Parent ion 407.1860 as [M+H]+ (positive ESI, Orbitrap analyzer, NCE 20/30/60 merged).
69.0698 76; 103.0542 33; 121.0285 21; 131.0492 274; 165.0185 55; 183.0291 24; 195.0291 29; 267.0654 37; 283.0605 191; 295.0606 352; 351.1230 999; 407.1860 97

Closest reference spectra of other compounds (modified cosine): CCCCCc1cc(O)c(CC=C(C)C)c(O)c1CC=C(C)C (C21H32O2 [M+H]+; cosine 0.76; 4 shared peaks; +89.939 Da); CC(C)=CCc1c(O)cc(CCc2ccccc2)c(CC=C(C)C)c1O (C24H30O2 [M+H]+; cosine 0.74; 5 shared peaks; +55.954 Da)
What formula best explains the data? C25H26O5
Which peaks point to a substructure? 69.0698 = prenyl cation
Compound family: Isoflavonoids / Isoflav-2-enes
Deduced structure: CC(C)=CCc1cc(-c2coc3c(CC=C(C)C)c(O)cc(O)c3c2=O)ccc1O
What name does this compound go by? isolupalbigenin
Organisms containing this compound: Lupinus luteus, Ulex parviflorus, among others
